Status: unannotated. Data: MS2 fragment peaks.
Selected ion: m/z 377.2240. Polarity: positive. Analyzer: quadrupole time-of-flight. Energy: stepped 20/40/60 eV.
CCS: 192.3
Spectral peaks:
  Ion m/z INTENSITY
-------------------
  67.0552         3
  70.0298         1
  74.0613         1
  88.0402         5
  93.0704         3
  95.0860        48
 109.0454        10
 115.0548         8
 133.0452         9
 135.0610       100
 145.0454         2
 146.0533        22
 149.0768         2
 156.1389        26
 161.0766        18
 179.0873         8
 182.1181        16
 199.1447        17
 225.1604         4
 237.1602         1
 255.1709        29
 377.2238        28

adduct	[M+H]+
formula	C21H29FN2O3
smiles	O=C(NC1CCOC(c2ccc(F)cc2)C1)N1CCOCC2(CCCC2)C1
